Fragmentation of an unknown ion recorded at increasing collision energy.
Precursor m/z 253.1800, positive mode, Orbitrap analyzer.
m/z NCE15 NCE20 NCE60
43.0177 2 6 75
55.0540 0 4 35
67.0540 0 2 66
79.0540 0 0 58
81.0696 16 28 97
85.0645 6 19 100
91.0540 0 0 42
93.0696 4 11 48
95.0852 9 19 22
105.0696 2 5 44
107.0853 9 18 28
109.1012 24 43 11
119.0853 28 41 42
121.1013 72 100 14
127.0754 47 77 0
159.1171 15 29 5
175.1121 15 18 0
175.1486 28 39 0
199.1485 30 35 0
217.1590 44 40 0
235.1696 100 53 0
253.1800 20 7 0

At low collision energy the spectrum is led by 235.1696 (C15H23O2+); at high energy, 85.0645 (C5H9O+) takes over.
1. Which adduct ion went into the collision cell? [M+H]+
2. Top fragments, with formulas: 235.1696 C15H23O2+; 217.1590 C15H21O+; 199.1485 C15H19+; 175.1486 C13H19+; 175.1121 C12H15O+; 159.1171 C12H15+; 127.0754 C7H11O2+; 121.1013 C9H13+
3. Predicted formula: C15H24O3
4. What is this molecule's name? (4S)-7-methylidene-10-oxo-4-(propan-2-yl)undec-5-enoic acid
5. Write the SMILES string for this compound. C=C(C=CC(CCC(=O)O)C(C)C)CCC(C)=O
